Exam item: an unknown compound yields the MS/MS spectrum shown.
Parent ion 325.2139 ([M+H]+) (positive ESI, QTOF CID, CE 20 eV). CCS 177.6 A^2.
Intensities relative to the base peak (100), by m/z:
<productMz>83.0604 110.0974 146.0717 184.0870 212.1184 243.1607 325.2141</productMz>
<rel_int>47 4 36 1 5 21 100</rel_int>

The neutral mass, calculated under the [M+H]+ assumption, is 325.2139 - 1.0073 = 324.2066 Da.
Got 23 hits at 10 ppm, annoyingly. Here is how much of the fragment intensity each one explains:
C18H24N6 +1.2 ppm, 97%
C15H25FN6O -2.4 ppm, 72%
C10H28N8O2S +3.2 ppm, 66%
C15H28N6S -9.2 ppm, 72%
Top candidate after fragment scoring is C18H24N6 at +1.2 ppm with RDBE 10.
Observed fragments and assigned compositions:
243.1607 C14H19N4+, loss of C4H6N2
212.1184 C13H14N3+, loss of C5H11N3
146.0717 C8H8N3+, loss of C10H17N3
110.0974 C7H12N+, loss of C11H13N5
83.0604 C4H7N2+, loss of C14H18N4
Substructures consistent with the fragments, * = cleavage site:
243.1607 *C1C(CN(C)c2ccc(C#N)nc2)CCCN1C
146.0717 *CN(C)c1ccc(C#N)nc1
110.0974 *CC1CCCN(C)C1*
83.0604 *c1cncn1C
So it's c1ncn(C)c1C1C(CN(C)c2ccc(C#N)nc2)CCCN1C, which fits C18H24N6.
